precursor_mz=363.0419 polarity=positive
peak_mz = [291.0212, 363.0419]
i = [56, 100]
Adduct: [M+H]+
Formula: C18H12ClFO5
Smiles: CC(Oc1ccc2c(-c3ccc(F)cc3Cl)cc(=O)oc2c1)C(=O)O
Instrument: Orbitrap ID-X
Collision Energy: stepped or merged NCE 20/45
